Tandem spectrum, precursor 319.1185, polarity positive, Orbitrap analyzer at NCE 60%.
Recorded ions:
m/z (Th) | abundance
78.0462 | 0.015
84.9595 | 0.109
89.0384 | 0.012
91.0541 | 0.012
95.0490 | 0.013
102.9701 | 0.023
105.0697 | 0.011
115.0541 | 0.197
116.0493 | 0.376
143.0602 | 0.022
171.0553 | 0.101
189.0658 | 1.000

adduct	[M+H]+
precursor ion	C18H15N4O2+
formula	C18H14N4O2
smiles	c1c(-c2ccccc2)n[nH]c1-c1nc(-c2ccccc2OC)no1
